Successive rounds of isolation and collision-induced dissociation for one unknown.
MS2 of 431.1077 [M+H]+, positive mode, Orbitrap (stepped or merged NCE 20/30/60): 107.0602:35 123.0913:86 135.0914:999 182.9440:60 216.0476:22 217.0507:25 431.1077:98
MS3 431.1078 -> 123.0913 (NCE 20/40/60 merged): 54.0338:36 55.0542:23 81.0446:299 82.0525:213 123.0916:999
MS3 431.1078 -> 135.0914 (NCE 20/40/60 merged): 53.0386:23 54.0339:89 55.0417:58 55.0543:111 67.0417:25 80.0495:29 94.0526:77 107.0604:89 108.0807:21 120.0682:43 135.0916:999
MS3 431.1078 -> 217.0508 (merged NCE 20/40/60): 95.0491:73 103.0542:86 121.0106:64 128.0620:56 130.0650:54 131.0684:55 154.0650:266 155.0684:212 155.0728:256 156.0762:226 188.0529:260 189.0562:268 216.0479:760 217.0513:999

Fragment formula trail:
C20H24BrN4O2+ -(C13H13BrN2O2)-> C7H11N2+
C20H24BrN4O2+ -(C12H13BrN2O2)-> C8H11N2+
Which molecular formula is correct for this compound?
C20H23BrN4O2
Elucidated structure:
O=C(NCc1cnc2n1CCCC2)C1CCCN1C(=O)c1ccc(Br)cc1
